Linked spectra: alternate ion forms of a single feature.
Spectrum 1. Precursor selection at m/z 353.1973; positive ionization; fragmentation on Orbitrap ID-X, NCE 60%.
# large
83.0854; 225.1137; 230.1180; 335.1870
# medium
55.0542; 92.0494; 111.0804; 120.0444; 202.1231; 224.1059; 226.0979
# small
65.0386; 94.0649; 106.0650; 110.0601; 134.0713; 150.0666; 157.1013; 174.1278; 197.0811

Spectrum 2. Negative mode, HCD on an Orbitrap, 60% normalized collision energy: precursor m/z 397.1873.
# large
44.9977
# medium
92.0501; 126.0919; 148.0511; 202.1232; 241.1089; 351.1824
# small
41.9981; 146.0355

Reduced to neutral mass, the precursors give 352.1900 from 353.1973 as [M+H]+, 352.1891 from 397.1873 as [M+HCOO]-.
Question: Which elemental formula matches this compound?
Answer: C20H24N4O2
Question: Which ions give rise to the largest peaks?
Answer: from the [M+H]+ precursor, 335.1870 C20H23N4O+; 230.1180 C14H16NO2+; 226.0979 C13H12N3O+; 225.1137 C13H13N4+; 83.0854 C6H11+
Question: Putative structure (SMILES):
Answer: O=C(Nc1cc2n(n1)CCC2)c1cccc(NC(=O)C2CCCCC2)c1
